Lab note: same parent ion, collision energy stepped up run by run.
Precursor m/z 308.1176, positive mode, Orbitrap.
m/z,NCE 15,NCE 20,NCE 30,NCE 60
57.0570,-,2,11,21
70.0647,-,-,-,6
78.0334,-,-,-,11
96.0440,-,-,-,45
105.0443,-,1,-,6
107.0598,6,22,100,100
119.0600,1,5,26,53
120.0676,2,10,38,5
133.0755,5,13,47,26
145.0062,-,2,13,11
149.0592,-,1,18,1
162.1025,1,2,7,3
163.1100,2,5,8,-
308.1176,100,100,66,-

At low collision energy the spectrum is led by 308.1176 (C13H18N5O2S+); at high energy, 107.0598 (C6H7N2+) takes over.
1. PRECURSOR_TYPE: [M+H]+
2. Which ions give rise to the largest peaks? 145.0062 C4H5N2O2S+, 133.0755 C8H9N2+, 120.0676 C7H8N2+, 119.0600 C7H7N2+, 107.0598 C6H7N2+, 78.0334 C5H4N+, 57.0570 C3H7N+
3. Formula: C13H17N5O2S
4. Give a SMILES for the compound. CN(C1CN(c2ccccn2)C1)S(=O)(=O)c1cnn(C)c1
